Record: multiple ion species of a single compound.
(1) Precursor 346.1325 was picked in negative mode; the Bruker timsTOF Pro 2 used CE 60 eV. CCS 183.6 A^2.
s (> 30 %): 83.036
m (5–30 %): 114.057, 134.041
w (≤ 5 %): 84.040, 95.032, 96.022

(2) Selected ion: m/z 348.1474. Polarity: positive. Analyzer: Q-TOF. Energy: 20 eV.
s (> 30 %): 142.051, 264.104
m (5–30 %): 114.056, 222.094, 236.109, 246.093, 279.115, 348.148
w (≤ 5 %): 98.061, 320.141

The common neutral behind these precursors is 347.1398 from 346.1325 as [M-H]-; 347.1401 from 348.1474 as [M+H]+.
FORMULA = C16H18FN5O3
FRAGMENTS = from the [M+H]+ precursor, 264.104 C14H15FNO3+; 236.109 C13H15FNO2+; 222.094 C12H13FNO2+; 142.051 C6H8NO3+; 114.056 C5H8NO2+
SMILES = c1cc(F)ccc1CC(C(=O)N1CCC(C(=O)O)C1)n1nnnc1C
NAME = 1-[3-(4-fluorophenyl)-2-(5-methyl-1H-1,2,3,4-tetrazol-1-yl)propanoyl]pyrrolidine-3-carboxylic acid
